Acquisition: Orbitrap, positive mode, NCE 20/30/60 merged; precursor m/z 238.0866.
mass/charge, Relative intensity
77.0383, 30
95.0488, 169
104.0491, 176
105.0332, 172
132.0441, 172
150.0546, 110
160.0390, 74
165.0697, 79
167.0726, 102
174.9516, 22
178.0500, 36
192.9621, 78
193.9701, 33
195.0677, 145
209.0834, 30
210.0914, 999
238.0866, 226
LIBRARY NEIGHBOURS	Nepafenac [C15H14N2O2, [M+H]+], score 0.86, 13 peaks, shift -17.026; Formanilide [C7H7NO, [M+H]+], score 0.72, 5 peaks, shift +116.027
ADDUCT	[M+H-H2O]+
FORMULA	C15H13NO3
FRAGMENTS	210.0914 C14H12NO+, 195.0677 C13H9NO+, 167.0726 C12H9N+, 165.0697 C13H9+, 150.0546 C8H8NO2+, 132.0441 C8H6NO+, 105.0332 C7H5O+, 104.0491 C7H6N+
DIAGNOSTIC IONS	105.0332 = benzoyl, 77.0383 = phenyl
SMILES	Nc1c(CC(=O)O)cccc1C(=O)c1ccccc1
NAME	Amfenac
